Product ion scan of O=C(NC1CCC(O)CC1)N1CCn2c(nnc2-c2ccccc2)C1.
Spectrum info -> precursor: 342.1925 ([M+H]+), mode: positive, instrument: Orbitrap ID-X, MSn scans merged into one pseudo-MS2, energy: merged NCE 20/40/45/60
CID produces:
44.0495 (19), 104.0494 (47), 158.0713 (17), 176.0820 (48), 184.0871 (17), 201.1136 (85), 244.1197 (14), 342.1927 (100)
